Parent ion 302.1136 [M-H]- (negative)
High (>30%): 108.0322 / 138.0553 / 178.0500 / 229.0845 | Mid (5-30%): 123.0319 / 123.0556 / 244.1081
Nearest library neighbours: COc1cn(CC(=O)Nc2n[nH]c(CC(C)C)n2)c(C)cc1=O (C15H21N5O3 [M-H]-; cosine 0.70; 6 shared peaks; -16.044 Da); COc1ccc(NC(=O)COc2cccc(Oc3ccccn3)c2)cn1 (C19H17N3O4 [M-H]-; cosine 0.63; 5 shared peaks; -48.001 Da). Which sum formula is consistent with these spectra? C15H17N3O4. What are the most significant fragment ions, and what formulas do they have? 244.1081 C13H14N3O2-, 229.0845 C12H11N3O2-, 178.0500 C9H8NO3-, 138.0553 C7H8NO2-, 123.0556 C6H7N2O-, 123.0319 C6H5NO2-, 108.0322 C5H4N2O-. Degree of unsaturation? 9. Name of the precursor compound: 2-(5-methoxy-2-methyl-4-oxopyridin-1(4H)-yl)-N-(6-methoxypyridin-3-yl)acetamide. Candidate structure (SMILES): COc1ccc(NC(=O)Cn2cc(OC)c(=O)cc2C)cn1. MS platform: Orbitrap ID-X. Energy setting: NCE 30.
